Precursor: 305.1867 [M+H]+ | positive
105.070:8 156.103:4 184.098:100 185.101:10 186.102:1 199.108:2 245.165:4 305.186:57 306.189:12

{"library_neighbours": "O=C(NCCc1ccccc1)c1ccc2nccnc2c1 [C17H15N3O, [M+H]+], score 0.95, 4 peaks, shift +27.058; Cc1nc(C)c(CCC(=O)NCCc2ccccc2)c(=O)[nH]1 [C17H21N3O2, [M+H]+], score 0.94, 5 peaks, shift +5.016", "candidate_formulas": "C10H24N8OS (+0.1 ppm), C17H24N2O3 (+2.4 ppm), C12H25ClN6O (+5.2 ppm), C17H24F4 (-6.5 ppm), C10H21FN8O2 (+7.5 ppm); 15 CHNOPSFCl formulas within 10 ppm", "formula": "C17H24N2O3", "fragments": "245.165 C15H21N2O+, 184.098 C9H14NO3+, 156.103 C8H14NO2+, 105.070 C8H9+", "rdbe": "7", "smiles": "COC(=O)CN1CCC(C(=O)NCc2ccc(C)cc2)CC1", "instrument": "Bruker timsTOF Pro 2", "collision_energy": "20 eV", "ccs": "178.9"}
